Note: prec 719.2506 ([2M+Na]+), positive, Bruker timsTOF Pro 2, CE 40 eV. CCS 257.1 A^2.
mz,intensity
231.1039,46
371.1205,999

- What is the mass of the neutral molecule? 348.1308
- Suggest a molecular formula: C18H21FN2O2S
- What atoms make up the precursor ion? C36H42F2N4NaO4S2+
- From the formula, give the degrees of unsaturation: 9
